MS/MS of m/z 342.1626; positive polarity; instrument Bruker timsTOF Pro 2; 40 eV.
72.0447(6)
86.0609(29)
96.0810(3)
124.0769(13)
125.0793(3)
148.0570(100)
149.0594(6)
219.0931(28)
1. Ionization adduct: [M+H]+
2. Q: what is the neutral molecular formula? C19H20FN3O2
3. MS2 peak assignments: 219.0931 C12H12FN2O+; 148.0570 C9H7FN+; 86.0609 C4H8NO+
4. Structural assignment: [nH]1cc(CC(=O)N2CCOCC2c2cccn2C)c2ccc(F)cc12
